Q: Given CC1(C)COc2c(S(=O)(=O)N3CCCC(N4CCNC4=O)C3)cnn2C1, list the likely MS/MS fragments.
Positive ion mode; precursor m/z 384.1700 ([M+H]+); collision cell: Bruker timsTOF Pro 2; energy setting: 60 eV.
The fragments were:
30-100%	82.0659 / 99.0196 / 139.0870 / 146.9862 / 152.1185 / 158.9863 / 215.0490
5-30%	151.0871
